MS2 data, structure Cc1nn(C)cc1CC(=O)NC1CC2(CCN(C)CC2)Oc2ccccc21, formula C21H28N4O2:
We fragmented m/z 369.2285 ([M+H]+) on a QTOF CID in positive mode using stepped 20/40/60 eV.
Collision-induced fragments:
High (above 30% of base peak):
216.1386, 369.2288
Mid (5-30%):
109.0762, 122.0605, 145.0652, 154.0982
Collision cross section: 187.0
